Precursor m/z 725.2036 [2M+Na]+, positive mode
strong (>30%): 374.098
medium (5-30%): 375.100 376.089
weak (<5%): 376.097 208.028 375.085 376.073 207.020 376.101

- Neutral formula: C16H21N3O2S2
- What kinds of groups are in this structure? amide, thioether, thiazole
- Resolved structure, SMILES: Cc1cc(NC(=O)C(C)SCc2csc(C3CCCC3)n2)no1
- Instrument: Bruker timsTOF Pro 2
- Collision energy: 40 eV
- Collision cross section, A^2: 278.7
